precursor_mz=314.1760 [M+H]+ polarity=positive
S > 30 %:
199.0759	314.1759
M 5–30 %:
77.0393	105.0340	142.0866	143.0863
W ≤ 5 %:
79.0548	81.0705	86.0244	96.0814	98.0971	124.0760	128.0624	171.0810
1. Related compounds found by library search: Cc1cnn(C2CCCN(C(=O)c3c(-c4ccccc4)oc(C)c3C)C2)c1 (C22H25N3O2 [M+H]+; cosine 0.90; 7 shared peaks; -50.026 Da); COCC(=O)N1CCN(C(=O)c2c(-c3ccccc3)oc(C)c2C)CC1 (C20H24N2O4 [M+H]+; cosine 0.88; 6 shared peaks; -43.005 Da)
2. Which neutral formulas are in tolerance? C11H25ClFN5O2 (+2.1 ppm), C19H23NO3 (+3.0 ppm), C16H27NO3S (-7.8 ppm), C12H28FN3OS2 (+9.4 ppm); 26 CHNOPSFCl formulas within 10 ppm
3. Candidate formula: C19H23NO3
4. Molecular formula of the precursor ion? C19H24NO3+
5. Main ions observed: 199.0759 C13H11O2+, 143.0863 C11H11+, 142.0866 C7H12NO2+, 105.0340 C7H5O+, 77.0393 C6H5+
6. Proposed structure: Cc1oc(-c2ccccc2)c(C(=O)N2CC(O)C(C)(C)C2)c1C
7. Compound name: 1-(4,5-dimethyl-2-phenylfuran-3-carbonyl)-4,4-dimethylpyrrolidin-3-ol
8. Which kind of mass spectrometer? Bruker timsTOF Pro 2
9. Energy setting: 20/40/60 eV combined
10. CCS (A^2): 174.4
